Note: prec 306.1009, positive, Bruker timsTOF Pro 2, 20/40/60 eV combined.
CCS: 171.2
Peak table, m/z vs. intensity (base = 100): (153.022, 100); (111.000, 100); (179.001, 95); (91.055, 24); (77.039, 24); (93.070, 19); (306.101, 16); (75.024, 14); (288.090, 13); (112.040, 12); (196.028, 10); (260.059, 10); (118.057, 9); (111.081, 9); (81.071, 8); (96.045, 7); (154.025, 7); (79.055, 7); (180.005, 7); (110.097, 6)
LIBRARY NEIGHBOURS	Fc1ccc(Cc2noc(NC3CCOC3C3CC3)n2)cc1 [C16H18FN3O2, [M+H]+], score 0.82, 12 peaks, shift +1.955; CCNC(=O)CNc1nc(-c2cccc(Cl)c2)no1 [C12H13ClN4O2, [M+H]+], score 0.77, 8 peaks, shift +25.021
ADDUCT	[M+H]+
CANDIDATE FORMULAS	C8H15F4N5OS (+0.9 ppm), C15H16ClN3O2 (+1.7 ppm), C13H20FNO2S2 (+5.5 ppm); 50 CHNOPSFCl formulas within 10 ppm
FORMULA	C15H16ClN3O2
NEUTRAL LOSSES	H2O (water) to 288.090
DIAGNOSTIC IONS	77.039 = phenyl
SMILES	Clc1cccc(-c2noc(NC3CCOC3C3CC3)n2)c1
